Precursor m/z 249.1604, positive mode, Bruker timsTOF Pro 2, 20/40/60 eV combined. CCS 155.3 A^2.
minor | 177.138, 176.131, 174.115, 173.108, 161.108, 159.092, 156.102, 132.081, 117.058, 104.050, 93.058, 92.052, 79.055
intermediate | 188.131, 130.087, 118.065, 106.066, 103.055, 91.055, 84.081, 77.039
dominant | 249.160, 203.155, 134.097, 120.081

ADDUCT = [M+H]+
NEUTRAL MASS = 248.1525
FRAGMENTS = 203.155 C13H19N2+; 188.131 C12H16N2+; 134.097 C9H12N+; 130.087 C6H12NO2+; 120.081 C8H10N+; 118.065 C8H8N+; 106.066 C7H8N+; 77.039 C6H5+
DIAGNOSTIC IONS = 77.039 = phenyl
FORMULA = C14H20N2O2
GROUPS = carboxylic acid, tertiary amine, aniline nitrogen, benzene ring, piperazine
SMILES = CC(C(=O)O)N1CCN(c2ccccc2)C(C)C1
